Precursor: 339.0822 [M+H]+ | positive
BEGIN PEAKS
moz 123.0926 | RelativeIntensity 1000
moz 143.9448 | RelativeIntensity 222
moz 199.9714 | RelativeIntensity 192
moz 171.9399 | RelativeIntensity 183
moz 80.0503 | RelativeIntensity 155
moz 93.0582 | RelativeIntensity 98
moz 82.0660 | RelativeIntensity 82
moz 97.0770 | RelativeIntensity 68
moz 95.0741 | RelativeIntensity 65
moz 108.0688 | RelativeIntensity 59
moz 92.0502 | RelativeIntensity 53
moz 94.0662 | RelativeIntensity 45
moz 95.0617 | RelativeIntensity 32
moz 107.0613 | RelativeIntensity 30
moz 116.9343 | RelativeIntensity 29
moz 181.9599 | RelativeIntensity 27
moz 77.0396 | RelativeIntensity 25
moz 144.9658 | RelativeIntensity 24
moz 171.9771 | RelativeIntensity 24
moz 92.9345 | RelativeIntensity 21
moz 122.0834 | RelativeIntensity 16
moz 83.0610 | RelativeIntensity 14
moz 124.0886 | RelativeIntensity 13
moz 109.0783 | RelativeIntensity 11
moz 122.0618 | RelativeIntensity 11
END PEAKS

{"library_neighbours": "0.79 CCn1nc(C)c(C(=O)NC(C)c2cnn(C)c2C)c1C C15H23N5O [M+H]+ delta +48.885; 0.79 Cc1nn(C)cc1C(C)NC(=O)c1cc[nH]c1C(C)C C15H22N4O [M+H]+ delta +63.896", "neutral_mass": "338.0742", "formula": "C14H19BrN4O", "fragments": "199.9714 C7H7BrNO+; 171.9399 C5H3BrNO+; 143.9448 C4H3BrN+; 123.0926 C7H11N2+; 80.0503 C5H6N+", "name": "4-bromo-N-[1-(1,5-dimethyl-1H-pyrazol-4-yl)ethyl]-1-ethyl-1H-pyrrole-2-carboxamide", "smiles": "c1c(Br)cn(CC)c1C(=O)NC(C)c1cnn(C)c1C", "instrument": "Bruker timsTOF Pro 2", "collision_energy": "60 eV", "ccs": "180.0"}
